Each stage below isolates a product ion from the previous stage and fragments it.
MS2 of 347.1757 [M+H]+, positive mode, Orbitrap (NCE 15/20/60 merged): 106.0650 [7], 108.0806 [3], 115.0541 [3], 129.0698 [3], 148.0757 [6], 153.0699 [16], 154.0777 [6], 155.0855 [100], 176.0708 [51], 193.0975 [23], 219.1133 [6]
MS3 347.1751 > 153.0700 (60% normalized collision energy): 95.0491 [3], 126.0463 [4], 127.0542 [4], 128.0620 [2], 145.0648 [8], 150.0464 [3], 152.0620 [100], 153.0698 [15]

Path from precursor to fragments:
C22H23N2O2+ -(C10H14N2O2)-> C12H9+
Q: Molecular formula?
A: C22H22N2O2
Q: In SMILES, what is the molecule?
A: CC(=O)Nc1ccc(C)c(C(=O)NC(C)c2cccc3ccccc23)c1
Q: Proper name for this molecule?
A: PLpro inhibitor
